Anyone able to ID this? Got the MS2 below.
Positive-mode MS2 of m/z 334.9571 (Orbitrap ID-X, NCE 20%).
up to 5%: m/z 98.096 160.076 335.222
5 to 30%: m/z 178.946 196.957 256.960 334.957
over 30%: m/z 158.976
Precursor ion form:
[M+H]+
Write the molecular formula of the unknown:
C12H9Cl3N2OS
Proposed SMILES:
O=C(CCl)N=c1sccn1Cc1ccc(Cl)cc1Cl
